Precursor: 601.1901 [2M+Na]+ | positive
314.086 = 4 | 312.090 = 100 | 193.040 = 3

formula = C13H15N5OS
smiles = C1(NC(=O)CSCc2nnnn2-c2ccccc2)CC1
instrument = Bruker timsTOF Pro 2
collision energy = 20/40/60 eV combined
ccs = 243.4
